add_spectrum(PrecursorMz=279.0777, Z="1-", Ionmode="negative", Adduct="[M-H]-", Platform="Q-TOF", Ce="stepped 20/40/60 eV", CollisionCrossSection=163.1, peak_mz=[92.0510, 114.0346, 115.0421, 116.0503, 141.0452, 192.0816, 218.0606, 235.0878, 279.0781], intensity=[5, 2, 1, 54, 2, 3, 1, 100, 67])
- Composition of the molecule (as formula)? C16H12N2O3
- Translate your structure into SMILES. c1(C(=O)Nc2cccc(C(=O)O)c2)cccc2cc[nH]c12
- Name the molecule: 3-(1H-indole-7-amido)benzoic acid
